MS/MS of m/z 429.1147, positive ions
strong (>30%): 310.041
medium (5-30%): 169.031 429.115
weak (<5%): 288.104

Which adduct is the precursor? [M+H]+. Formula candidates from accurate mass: C21H21ClN4O2S (+0.1 ppm), C11H26Cl2N4O9 (-0.6 ppm), C18H28Cl2FO4P (-2.8 ppm), C11H21FN8O5S2 (+3.2 ppm), C19H17F5N4S (-4.6 ppm); 141 CHNOPSFCl formulas within 5 ppm. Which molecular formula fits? C21H21ClN4O2S. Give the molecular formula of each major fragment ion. 310.041 C13H13ClN3O2S+. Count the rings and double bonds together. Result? 13. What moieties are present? amide, thioether, benzene ring, aryl chloride. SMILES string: Cc1cc(OCc2nnc(SCC(=O)N3CCc4ccccc43)n2C)ccc1Cl. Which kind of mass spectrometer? Orbitrap ID-X. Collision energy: NCE 20.
